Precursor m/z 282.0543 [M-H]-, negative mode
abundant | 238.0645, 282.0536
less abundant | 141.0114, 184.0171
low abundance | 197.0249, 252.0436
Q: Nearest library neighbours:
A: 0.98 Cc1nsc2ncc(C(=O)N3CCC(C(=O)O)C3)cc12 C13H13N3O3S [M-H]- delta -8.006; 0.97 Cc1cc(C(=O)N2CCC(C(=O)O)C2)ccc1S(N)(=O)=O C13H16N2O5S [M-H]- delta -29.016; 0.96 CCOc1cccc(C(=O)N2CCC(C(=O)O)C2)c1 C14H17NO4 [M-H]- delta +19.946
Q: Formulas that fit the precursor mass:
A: C13H14ClNO4 (+1.6 ppm), C9H15FNO6P (-1.9 ppm), C7H15ClN5O3P (+5.2 ppm), C14H12F3NS (-9.5 ppm); 37 CHNOPSFCl formulas within 10 ppm
Q: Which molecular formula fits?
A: C13H14ClNO4
Q: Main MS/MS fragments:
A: 238.0645 C12H13ClNO2-, 184.0171 C8H7ClNO2-, 141.0114 C7H6ClO-
Q: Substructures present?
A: carboxylic acid, amide, methoxy, benzene ring, pyrrolidine, aryl chloride
Q: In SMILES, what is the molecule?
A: COc1cc(C(=O)N2CCC(C(=O)O)C2)ccc1Cl
Q: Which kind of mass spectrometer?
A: Bruker timsTOF Pro 2
Q: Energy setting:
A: 20/40/60 eV combined
Q: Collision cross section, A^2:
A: 163.7
